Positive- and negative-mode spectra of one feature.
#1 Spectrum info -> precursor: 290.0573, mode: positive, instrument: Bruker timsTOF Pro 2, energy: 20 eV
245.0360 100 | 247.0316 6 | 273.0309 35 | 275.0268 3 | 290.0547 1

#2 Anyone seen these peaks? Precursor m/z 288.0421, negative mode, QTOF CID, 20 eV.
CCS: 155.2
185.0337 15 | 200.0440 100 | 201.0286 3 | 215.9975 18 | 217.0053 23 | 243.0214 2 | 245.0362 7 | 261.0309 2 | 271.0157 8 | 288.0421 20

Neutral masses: 289.0500 from 290.0573 as [M+H]+; 289.0494 from 288.0421 as [M-H]-.
{"formula": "C11H10F3N3OS", "fragments": "from the [M+H]+ precursor, 273.0309 C11H8F3N2OS+; 245.0360 C10H8F3N2S+", "smiles": "Cc1cc(C(F)(F)F)c(C#N)c(SC(C)C(N)=O)n1"}
